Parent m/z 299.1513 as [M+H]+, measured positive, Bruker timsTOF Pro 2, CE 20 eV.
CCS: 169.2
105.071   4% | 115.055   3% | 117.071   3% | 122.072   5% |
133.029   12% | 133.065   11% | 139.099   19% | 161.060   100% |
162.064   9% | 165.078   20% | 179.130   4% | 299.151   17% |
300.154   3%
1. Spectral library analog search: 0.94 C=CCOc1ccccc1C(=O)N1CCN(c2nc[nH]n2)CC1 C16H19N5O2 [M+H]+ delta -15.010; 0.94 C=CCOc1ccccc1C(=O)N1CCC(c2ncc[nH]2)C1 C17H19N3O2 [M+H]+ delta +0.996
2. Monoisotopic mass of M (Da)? 298.1430
3. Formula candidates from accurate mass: C8H20ClFN8O (+2.6 ppm), C16H18N4O2 (+3.5 ppm), C14H28Cl2O2 (-8.8 ppm); 29 CHNOPSFCl formulas within 10 ppm
4. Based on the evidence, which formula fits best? C16H18N4O2
5. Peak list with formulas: 165.078 C7H9N4O+, 161.060 C10H9O2+, 139.099 C6H11N4+, 133.065 C9H9O+, 133.029 C8H5O2+, 122.072 C6H8N3+, 117.071 C9H9+, 105.071 C8H9+
6. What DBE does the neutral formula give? 10
7. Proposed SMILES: C=CCOc1ccccc1C(=O)N1CCC(c2nnc[nH]2)C1
8. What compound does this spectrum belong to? 3-{1-[2-(prop-2-en-1-yloxy)benzoyl]pyrrolidin-3-yl}-4H-1,2,4-triazole
